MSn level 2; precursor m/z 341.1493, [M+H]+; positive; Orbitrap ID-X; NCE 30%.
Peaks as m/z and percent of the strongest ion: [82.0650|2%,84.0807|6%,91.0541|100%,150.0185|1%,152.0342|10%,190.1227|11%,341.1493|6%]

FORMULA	C19H20N2O4
SMILES	O=C(O)c1cncc(C(=O)N2CCC(COCc3ccccc3)C2)c1
